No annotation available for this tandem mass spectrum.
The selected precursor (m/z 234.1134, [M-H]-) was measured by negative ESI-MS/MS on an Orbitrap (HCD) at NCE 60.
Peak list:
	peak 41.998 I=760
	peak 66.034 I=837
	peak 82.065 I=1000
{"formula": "C13H17NO3", "name": "Benzoyl-dl-leucine", "smiles": "CC(C)CC(NC(=O)c1ccccc1)C(=O)O"}
